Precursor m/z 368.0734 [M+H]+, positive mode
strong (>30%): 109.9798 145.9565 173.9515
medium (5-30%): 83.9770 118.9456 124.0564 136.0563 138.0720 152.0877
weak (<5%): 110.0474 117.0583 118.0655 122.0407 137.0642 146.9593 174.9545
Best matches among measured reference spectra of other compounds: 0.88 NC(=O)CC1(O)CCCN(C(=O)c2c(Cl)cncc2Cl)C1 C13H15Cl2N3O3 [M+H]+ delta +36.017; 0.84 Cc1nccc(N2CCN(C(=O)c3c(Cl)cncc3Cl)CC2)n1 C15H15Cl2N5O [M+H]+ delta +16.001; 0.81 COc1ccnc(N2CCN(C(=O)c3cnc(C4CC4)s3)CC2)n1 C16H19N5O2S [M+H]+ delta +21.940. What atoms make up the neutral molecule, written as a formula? C17H16Cl2FN3O. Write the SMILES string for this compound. CC1CN(c2ccccc2F)CCN1C(=O)c1c(Cl)cncc1Cl. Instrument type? Bruker timsTOF Pro 2. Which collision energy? 60 eV. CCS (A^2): 179.4.
